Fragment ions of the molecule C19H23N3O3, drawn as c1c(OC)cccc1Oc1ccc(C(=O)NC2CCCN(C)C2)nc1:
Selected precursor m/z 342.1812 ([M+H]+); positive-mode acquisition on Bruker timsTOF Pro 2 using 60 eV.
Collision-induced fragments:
**Strong (30-100%)** 70.066; 98.097
**Medium (5-30%)** 96.081; 115.055; 185.047
**Weak (0-5%)** 82.065; 83.073; 129.058
CCS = 196.8
